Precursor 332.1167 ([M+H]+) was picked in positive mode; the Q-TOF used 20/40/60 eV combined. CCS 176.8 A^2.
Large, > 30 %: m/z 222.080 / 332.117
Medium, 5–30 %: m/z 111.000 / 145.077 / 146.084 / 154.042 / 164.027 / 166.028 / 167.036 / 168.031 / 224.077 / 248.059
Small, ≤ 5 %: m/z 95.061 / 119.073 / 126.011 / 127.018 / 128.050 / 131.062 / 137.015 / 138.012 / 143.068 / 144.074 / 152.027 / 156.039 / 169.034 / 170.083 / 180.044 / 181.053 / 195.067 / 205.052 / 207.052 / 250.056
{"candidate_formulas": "C17H18ClN3O2 (+2.0 ppm), C16H18N3O3P (+2.6 ppm), C15H17N5O2S (-2.6 ppm), C13H22N3O3PS (-7.6 ppm), C11H25NO6S2 (-8.8 ppm); 58 CHNOPSFCl formulas within 10 ppm", "formula": "C17H18ClN3O2", "fragments": "248.059 C12H11ClN3O+; 222.080 C11H13ClN3+; 111.000 C6H4Cl+", "groups": "amide, benzene ring, pyrazole, aryl chloride, alkyne", "name": "N-[1-(4-chlorophenyl)-3,4-dimethyl-1H-pyrazol-5-yl]-3-(prop-2-yn-1-yloxy)propanamide", "smiles": "C#CCOCCC(=O)Nc1c(C)c(C)nn1-c1ccc(Cl)cc1"}
